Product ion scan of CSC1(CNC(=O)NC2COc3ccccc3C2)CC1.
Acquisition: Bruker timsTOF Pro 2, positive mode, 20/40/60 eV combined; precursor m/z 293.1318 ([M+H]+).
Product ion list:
(70.0658; 8) [C4H8N+]
(73.0113; 23) [C3H5S+]
(77.0392; 8) [C6H5+]
(101.0424; 100) [C5H9S+]
(105.0704; 47) [C8H9+]
(118.0690; 93) [C5H12NS+]
(133.0651; 73) [C9H9O+]
(150.0918; 59) [C9H12NO+]
